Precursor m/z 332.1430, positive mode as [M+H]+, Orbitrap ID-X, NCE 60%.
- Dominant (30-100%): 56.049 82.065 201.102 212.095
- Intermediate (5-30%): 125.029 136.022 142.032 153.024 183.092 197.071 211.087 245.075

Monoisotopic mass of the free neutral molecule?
331.1354
Which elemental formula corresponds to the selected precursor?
C17H22N3O2S+
Label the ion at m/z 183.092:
C12H11N2+
Neutral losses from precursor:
C4H9NO (morpholine) to 245.075
Give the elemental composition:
C17H21N3O2S
2D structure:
Cc1c(CC(=S)N2CCOCC2)c(=O)n(-c2ccccc2)n1C
